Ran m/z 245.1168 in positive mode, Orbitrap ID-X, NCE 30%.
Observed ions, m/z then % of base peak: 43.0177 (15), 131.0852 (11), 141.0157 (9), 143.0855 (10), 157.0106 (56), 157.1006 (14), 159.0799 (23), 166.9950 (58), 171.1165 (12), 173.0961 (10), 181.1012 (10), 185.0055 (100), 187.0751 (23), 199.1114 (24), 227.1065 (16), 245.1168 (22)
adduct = [M+H-2H2O]+
candidate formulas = C15H20O5 (-1.5 ppm), C11H16F4N4 (-1.6 ppm), C16H21FOS (+3.3 ppm), C16H24S2 (-4.6 ppm); 10 CHNOPSFCl formulas within 5 ppm
formula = C15H20O5
fragments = 227.1065 C15H15O2+; 199.1114 C14H15O+; 187.0751 C12H11O2+; 159.0799 C11H11O+; 43.0177 C2H3O+
class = Prenol lipids
np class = Terpenoids > Sesquiterpenoids
smiles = C=C1C(=O)OC2OC3(C)CCC4C(C)CCC1C24OO3
name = Artemisitene
